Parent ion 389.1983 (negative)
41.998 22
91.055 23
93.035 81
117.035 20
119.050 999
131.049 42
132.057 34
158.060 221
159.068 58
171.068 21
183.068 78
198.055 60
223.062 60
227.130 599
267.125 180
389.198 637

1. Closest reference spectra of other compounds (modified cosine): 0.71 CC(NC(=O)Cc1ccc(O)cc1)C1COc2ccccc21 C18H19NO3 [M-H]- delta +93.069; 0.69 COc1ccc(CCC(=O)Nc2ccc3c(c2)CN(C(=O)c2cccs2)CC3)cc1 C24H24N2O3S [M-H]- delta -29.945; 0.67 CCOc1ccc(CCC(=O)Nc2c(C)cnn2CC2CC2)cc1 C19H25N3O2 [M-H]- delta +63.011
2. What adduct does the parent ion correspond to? [M-H]-
3. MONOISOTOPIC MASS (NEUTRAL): 390.2056
4. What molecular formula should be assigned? C23H26N4O2
5. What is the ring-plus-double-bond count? 13
6. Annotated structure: COc1ccc(CCC(=O)Nc2ccc3ncnc(N4CCCCC4)c3c2)cc1
7. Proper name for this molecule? 3-(4-METHOXYPHENYL)-N-[4-(PIPERIDIN-1-YL)QUINAZOLIN-6-YL]PROPANAMIDE
8. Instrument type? Orbitrap ID-X, MSn scans merged into one pseudo-MS2
9. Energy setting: merged NCE 20/40/60
